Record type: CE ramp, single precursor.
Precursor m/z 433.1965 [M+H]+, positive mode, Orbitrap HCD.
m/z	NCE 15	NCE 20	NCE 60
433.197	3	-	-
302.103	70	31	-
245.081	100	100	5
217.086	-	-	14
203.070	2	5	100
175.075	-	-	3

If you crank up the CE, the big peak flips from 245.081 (C14H13O4+) to 203.070 (C12H11O3+).
Main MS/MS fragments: 302.103 C16H16NO5+; 245.081 C14H13O4+; 217.086 C13H13O3+; 203.070 C12H11O3+
Elemental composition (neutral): C22H28N2O7
Class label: Organic acids and derivatives > Carboxylic acids and derivatives
Tentative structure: Cc1c(CCC(=O)NCC(=O)NC(CC(C)C)C(=O)O)c(=O)oc2c(C)c(O)ccc12
Identify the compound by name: EiM07-28458
